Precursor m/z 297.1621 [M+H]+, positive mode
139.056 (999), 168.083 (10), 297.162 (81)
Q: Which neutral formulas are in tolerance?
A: C17H25ClO2 (+1.7 ppm), C15H21FN2O3 (+4.1 ppm), C8H24N8S2 (-5.8 ppm); 26 CHNOPSFCl formulas within 10 ppm
Q: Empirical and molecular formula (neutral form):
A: C15H21FN2O3
Q: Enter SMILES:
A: COc1ccc(CNCC2(C(N)=O)CCOCC2)cc1F
Q: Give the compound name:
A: 4-({[(3-fluoro-4-methoxyphenyl)methyl]amino}methyl)oxane-4-carboxamide
Q: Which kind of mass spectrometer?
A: Bruker timsTOF Pro 2
Q: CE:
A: 20 eV
